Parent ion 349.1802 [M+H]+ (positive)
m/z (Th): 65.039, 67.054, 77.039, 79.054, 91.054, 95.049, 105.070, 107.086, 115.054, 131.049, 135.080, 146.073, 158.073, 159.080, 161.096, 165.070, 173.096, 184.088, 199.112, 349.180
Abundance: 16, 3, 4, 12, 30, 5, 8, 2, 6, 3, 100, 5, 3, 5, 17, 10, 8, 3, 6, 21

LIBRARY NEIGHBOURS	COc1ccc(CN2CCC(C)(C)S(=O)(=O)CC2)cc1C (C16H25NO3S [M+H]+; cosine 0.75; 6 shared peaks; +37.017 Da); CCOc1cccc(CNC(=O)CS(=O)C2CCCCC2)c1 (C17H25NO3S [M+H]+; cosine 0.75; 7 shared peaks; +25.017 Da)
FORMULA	C23H24O3
FRAGMENTS	161.096 C11H13O+, 91.054 C7H7+, 65.039 C5H5+
SMILES	Cc1cc(C=C2CCC(=Cc3cc(C)c(O)c(C)c3)C2=O)cc(C)c1O
NAME	Pentagamavunon-1
INSTRUMENT	Orbitrap ID-X, MSn scans merged into one pseudo-MS2
COLLISION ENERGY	stepped or merged NCE 20/40/45/60
